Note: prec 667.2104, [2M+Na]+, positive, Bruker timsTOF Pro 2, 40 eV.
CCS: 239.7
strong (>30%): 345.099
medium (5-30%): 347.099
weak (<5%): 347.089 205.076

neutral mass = 322.1100
formula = C14H18N4O3S
fragments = 345.099 C14H18N4NaO3S+
smiles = Cc1csc(C2CCCCN2C(=O)CN2C(=O)CNC2=O)n1
name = 3-{2-[2-(4-methyl-1,3-thiazol-2-yl)piperidin-1-yl]-2-oxoethyl}imidazolidine-2,4-dione
